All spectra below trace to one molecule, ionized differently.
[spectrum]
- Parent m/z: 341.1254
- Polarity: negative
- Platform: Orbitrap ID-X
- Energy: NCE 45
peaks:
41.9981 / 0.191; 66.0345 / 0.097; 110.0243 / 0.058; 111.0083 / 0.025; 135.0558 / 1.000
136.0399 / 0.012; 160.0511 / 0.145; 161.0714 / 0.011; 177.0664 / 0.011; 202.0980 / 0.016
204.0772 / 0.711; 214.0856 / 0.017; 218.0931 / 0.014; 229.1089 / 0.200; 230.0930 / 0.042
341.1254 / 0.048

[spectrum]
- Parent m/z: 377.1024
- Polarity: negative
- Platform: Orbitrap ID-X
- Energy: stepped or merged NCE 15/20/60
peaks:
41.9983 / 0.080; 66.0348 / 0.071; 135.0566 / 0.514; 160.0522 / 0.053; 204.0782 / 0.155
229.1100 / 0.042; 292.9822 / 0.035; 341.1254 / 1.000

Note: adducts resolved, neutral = 342.1327 from 341.1254 as [M-H]-, 342.1330 from 377.1024 as [M+Cl]-.
Chemical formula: C17H18N4O4. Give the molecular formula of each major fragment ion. from the [M-H]- precursor, 229.1089 C12H13N4O-; 204.0772 C10H10N3O2-; 160.0511 C8H6N3O-; 135.0558 C7H7N2O-; 41.9981 CNO-. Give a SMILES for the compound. O=C(c1ccoc1)N1CCN(C(=O)c2cc(=O)[nH]c(C3CC3)n2)CC1.
